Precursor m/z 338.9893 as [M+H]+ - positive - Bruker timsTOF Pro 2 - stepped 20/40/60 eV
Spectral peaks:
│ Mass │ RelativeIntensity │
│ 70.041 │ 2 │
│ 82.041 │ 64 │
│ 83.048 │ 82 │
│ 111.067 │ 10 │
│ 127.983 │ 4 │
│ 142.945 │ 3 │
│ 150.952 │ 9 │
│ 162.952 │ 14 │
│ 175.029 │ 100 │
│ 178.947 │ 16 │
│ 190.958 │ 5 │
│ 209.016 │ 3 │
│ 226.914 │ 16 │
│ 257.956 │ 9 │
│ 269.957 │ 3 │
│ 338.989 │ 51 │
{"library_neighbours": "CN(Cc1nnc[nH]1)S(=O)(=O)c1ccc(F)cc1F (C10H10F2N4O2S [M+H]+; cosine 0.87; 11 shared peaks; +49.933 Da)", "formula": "C10H9Cl2FN4O2S", "smiles": "CN(Cc1nnc[nH]1)S(=O)(=O)c1c(Cl)cc(F)cc1Cl"}
